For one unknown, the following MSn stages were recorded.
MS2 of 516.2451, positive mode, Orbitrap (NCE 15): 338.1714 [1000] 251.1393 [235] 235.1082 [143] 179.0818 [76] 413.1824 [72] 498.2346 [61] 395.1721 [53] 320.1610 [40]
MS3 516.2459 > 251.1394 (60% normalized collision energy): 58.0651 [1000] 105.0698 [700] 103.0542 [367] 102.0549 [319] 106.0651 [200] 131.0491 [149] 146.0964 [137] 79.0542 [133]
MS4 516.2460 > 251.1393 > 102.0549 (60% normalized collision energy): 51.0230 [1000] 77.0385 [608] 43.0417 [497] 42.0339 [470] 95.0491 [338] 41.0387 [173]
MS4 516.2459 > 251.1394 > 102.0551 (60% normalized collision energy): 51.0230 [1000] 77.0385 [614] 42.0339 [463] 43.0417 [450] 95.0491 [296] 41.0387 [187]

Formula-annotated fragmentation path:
C25H34N5O7+ -(C12H15N3O4)-> C13H19N2O3+ -(C9H11NO)-> C4H8NO2+
C25H34N5O7+ -(C12H15N3O4)-> C13H19N2O3+ -(C9H11NO)-> C4H8NO2+
ADDUCT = [M+H]+
FORMULA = C25H33N5O7
CLASS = Peptidomimetics / Hybrid peptides
SMILES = c1ccc(C(CC(=O)NC(CC)C(=O)O)NC(=O)C(CO)NC(=O)C(CC)NC(=O)c2ccc[nH]2)cc1
NAME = Asterinin D
REPORTED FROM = Aster tataricus
